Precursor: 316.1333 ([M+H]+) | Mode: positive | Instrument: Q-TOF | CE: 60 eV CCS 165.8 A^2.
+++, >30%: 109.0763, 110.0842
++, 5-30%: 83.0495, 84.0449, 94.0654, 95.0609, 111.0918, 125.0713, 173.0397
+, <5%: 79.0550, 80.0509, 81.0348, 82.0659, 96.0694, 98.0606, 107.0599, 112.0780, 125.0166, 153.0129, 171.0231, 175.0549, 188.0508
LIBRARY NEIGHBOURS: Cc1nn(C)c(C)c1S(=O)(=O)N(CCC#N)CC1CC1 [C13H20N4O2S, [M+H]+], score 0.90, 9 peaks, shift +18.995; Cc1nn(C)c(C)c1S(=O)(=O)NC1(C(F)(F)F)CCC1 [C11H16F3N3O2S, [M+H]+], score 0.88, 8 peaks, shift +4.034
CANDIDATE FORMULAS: C13H18F5NO2 (+0.8 ppm), C13H21N3O4S (+2.4 ppm), C9H14F5N7 (+9.3 ppm); 45 CHNOPSFCl formulas within 10 ppm
FORMULA: C13H21N3O4S
PRECURSOR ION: C13H22N3O4S+
FRAGMENTS: 173.0397 C6H9N2O2S+; 111.0918 C6H11N2+; 110.0842 C6H10N2+; 109.0763 C6H9N2+; 95.0609 C5H7N2+; 94.0654 C6H8N+; 84.0449 C4H6NO+; 83.0495 C5H7O+
NAME: 6-[(1,3,5-trimethyl-1H-pyrazol-4-yl)sulfonyl]-2,9-dioxa-6-azaspiro[4.5]decane
SMILES: Cc1nn(C)c(C)c1S(=O)(=O)N1CCOCC12CCOC2
